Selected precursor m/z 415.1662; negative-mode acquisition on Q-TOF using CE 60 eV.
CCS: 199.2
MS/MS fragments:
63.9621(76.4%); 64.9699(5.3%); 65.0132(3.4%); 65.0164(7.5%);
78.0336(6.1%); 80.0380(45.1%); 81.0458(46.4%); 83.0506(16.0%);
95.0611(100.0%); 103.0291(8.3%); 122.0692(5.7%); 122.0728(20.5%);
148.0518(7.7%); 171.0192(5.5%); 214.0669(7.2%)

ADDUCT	[M+HCOO]-
NEUTRAL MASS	370.1675
PRECURSOR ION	C17H27N4O6S-
FRAGMENTS	95.0611 C5H7N2-; 81.0458 C4H5N2-; 63.9621 O2S-
FORMULA	C16H26N4O4S
RDBE	6
GROUPS	urea, pyrazole
SMILES	S1(=O)(=O)CCN(C(=O)NCCOC2CCCC2)C(c2cnn(C)c2)C1
